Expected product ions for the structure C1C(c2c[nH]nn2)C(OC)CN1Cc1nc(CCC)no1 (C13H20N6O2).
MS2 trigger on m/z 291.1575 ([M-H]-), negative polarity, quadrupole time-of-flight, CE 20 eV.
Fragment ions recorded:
291.158	100	C13H19N6O2-
179.094	94	C8H11N4O-
147.066	11	C7H7N4-
167.094	10	C7H11N4O-
120.057	4	C6H6N3-
